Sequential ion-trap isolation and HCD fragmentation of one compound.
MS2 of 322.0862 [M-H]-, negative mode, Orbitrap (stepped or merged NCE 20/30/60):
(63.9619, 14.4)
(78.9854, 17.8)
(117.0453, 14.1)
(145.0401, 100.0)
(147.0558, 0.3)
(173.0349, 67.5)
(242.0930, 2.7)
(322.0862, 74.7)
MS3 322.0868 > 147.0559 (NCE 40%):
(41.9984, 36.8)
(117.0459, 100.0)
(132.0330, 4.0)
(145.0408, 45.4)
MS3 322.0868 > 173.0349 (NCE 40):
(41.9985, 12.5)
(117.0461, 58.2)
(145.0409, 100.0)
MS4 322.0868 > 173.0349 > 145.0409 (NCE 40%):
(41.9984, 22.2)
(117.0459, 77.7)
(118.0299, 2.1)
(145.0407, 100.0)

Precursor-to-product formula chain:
C14H16N3O4S- -(C6H9NO3S)-> C8H7N2O-
C14H16N3O4S- -(C5H11NO2S)-> C9H5N2O2- -(CO)-> C8H5N2O-
1. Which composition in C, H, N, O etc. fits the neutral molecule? C14H17N3O4S
2. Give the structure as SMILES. CS(=O)(=O)C1CCN(C(=O)Cn2c(=O)[nH]c3ccccc32)C1
